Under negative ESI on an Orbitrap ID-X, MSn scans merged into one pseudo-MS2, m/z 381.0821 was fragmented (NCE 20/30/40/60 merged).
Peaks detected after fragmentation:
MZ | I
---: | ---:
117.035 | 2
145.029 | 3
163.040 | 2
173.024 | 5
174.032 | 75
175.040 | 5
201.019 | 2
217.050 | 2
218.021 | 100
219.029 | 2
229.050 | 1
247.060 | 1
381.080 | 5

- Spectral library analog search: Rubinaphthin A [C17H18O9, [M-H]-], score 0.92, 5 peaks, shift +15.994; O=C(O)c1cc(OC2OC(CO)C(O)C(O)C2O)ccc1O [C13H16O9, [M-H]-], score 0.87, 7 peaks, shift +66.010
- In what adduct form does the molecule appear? [M-H]-
- Which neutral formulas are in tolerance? C12H19ClN4O8 (+0.6 ppm), C17H18O10 (-1.6 ppm), C9H21F2N4O6PS (+1.6 ppm); 91 CHNOPSFCl formulas within 5 ppm
- So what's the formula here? C17H18O10
- Rings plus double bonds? 9
- What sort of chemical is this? Organic oxygen compounds > Organooxygen compounds > Carbohydrates and carbohydrate conjugates
- Annotated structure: O=C(O)c1cc(O)c2cccc(O)c2c1OC1OC(CO)C(O)C(O)C1O
